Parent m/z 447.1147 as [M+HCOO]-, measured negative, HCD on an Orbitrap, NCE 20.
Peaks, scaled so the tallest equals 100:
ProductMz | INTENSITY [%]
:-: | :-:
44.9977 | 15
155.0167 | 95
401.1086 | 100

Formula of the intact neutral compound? C19H19FN4O3S. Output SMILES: Cc1ccc(S(=O)(=O)CCC(=O)Nc2ncn(Cc3cccc(F)c3)n2)cc1.
